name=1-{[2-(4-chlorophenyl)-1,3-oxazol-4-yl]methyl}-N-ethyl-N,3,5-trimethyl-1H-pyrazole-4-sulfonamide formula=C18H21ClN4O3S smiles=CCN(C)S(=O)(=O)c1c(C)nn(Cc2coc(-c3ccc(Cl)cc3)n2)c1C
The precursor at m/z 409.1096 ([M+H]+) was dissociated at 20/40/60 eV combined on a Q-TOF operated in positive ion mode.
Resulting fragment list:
409.110:262 350.036:31 192.022:502 164.027:242 137.016:999 102.047:192 101.039:78
Ion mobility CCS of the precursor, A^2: 198.5
